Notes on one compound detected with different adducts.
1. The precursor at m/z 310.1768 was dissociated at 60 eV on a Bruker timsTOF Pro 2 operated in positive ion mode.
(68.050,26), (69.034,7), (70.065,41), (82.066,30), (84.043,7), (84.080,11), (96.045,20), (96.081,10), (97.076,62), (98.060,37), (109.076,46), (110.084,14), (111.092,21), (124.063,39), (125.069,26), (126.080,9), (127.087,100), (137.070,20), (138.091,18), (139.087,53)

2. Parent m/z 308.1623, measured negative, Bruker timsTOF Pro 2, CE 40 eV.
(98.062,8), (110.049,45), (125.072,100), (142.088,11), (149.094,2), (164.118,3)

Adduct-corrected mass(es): 309.1695 from 310.1768 as [M+H]+, 309.1696 from 308.1623 as [M-H]-.
FORMULA	C15H23N3O4
FRAGMENTS	from the [M-H]- precursor, 142.088 C7H12NO2-, 125.072 C6H9N2O-, 110.049 C5H6N2O-, 98.062 C5H8NO-
SMILES	c1(C)c(OCC(=O)N(CC(C)C(=O)O)C2CC2)c(C)nn1C
